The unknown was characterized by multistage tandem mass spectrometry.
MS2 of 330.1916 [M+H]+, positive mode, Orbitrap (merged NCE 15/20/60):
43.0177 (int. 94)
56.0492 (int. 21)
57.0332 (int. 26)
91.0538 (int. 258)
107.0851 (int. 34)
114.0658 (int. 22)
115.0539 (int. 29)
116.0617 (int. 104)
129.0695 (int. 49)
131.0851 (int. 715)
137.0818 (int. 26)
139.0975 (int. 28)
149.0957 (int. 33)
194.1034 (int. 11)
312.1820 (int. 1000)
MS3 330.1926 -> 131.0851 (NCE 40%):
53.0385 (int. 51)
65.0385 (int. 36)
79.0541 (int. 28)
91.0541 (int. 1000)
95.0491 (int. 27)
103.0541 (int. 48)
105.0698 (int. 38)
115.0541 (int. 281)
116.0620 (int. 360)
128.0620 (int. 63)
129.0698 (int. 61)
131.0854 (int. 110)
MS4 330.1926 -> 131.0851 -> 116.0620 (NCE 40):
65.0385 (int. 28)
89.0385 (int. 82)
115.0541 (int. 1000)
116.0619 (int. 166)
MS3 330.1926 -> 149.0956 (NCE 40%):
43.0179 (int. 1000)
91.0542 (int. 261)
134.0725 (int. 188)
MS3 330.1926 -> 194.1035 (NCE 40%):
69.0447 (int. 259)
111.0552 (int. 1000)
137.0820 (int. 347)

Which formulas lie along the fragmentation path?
C17H24N5O2+ -(C7H13N5O2)-> C10H11+ -(CH3)-> C9H8+
C17H24N5O2+ -(C7H11N5O)-> C10H13O+
C17H24N5O2+ -(C9H12O)-> C8H12N5O+
Which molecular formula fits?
C17H23N5O2
Enter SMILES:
Cc1nc2n(n1)CCN(C(=O)NCc1ccc(C(C)(C)O)cc1)C2
